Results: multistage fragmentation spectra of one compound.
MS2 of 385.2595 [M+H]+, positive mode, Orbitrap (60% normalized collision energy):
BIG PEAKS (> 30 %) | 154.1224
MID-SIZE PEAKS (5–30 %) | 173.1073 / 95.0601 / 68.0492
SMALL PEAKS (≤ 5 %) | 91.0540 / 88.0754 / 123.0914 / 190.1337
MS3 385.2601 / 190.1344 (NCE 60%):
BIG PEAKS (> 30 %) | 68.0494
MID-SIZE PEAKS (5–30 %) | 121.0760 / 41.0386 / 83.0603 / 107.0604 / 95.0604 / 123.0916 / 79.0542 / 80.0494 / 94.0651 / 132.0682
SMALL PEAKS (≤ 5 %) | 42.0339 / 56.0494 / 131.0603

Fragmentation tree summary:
C22H33N4O2+, minus C11H17NO2 gives C11H16N3+
Question: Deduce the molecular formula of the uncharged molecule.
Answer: C22H32N4O2
Question: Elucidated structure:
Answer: C1C(c2ccnn2C)=CC2CCC1N2C(=O)CC1(N2CCOCC2)CCCC1
